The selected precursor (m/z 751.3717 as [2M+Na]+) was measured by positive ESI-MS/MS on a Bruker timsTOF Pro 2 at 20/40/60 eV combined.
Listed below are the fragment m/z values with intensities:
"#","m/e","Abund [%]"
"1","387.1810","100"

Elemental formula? C18H25FN4O3.
